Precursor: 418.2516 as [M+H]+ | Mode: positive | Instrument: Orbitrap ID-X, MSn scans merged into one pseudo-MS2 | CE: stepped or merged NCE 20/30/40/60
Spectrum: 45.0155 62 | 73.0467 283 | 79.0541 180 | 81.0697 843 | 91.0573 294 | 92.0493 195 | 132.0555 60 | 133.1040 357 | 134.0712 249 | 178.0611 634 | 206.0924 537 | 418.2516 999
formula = C22H35N3O3Si
smiles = CCOC(=O)c1ccc2c(c1)nc(N)n2C1CCC(O[Si](C)(C)C(C)(C)C)CC1
